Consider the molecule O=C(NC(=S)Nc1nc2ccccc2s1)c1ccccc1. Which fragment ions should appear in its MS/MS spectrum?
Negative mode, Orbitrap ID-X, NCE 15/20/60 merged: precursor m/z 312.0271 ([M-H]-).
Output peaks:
{149.0179, 1000}(C7H5N2S-) {120.0454, 62}(C7H6NO-) {312.0276, 56}(C15H10N3OS2-) {253.0444, 50} {57.9754, 38}(CNS-) {41.9983, 30}(CNO-) {174.0132, 29}
